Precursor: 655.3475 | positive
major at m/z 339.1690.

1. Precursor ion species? [2M+Na]+
2. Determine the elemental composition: C18H24N2O3
3. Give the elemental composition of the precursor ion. C36H48N4NaO6+
4. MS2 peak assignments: 339.1690 C18H24N2NaO3+
5. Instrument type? Bruker timsTOF Pro 2
6. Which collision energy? stepped 20/40/60 eV
7. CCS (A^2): 242.5
